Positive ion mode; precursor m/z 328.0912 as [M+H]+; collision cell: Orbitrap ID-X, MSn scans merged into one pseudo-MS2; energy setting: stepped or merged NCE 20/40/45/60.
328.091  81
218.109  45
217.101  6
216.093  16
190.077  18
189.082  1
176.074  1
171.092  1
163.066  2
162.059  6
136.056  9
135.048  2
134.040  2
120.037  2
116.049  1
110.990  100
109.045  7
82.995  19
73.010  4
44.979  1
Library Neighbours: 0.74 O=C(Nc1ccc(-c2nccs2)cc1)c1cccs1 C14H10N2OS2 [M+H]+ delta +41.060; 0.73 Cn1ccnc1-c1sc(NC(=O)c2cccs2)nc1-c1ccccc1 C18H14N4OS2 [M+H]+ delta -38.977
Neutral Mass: 327.0842
Formula: C17H14FN3OS
Smiles: O=C(c1ccsc1)N1CCCn2cc(-c3ccccc3F)nc21
Name: 2-(2-FLUOROPHENYL)-8-(THIOPHENE-3-CARBONYL)-5H,6H,7H,8H-IMIDAZO[1,2-A]PYRIMIDINE
